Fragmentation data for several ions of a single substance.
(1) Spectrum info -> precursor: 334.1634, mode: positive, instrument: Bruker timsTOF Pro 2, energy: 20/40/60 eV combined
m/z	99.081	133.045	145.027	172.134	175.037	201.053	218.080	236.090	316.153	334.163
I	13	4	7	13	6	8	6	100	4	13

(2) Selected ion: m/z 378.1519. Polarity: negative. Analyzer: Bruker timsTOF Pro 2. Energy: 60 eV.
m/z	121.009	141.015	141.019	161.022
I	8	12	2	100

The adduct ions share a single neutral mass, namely 333.1561 from 334.1634 as [M+H]+, 333.1537 from 378.1519 as [M+HCOO]-.
FORMULA	C16H22F3NO3
FRAGMENTS	from the [M+HCOO]- precursor, 161.022 C7H4F3O-; 121.009 C7H2FO-
NAME	N-{2-hydroxy-3-[4-(trifluoromethyl)phenoxy]propyl}-3,3-dimethylbutanamide
SMILES	CC(C)(C)CC(=O)NCC(O)COc1ccc(C(F)(F)F)cc1
